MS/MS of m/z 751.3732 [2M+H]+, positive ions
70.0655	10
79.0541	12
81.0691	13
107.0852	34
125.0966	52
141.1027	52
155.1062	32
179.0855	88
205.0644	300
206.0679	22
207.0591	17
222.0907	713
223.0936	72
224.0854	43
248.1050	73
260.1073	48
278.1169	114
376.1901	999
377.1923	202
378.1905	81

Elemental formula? C16H29N3O5S
Write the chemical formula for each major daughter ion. 376.1901 C16H30N3O5S+; 278.1169 C10H20N3O4S+; 248.1050 C9H18N3O3S+; 224.0854 C10H14N3OS+; 222.0907 C7H16N3O3S+; 205.0644 C7H13N2O3S+; 141.1027 C7H13N2O+; 125.0966 C8H13O+
Calc. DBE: 4
Substructures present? sulfonamide; urea; pyrrolidine
Assigned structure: C1CC(NC(=O)N2CCC(S(=O)(=O)NCC)C2)CC2(CCOCC2)O1
Instrument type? Bruker timsTOF Pro 2
Which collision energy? 20/40/60 eV combined
CCS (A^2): 271.1
